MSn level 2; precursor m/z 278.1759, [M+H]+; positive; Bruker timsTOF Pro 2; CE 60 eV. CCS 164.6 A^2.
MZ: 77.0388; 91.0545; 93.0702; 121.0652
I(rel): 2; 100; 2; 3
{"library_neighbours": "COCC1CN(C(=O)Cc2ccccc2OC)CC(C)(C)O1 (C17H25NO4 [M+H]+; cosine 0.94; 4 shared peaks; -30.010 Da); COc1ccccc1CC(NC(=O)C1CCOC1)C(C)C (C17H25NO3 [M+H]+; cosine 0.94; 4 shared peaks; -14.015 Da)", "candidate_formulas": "C13H24FNO4 (-1.1 ppm), C16H23NO3 (+3.0 ppm), C14H20FN5 (-6.0 ppm), C11H24ClN5O (+6.1 ppm); 9 CHNOPSFCl formulas within 10 ppm", "formula": "C16H23NO3", "fragments": "91.0545 C7H7+", "rdbe": "6", "smiles": "CCC1OCCCC1C(=O)NCc1ccccc1OC"}
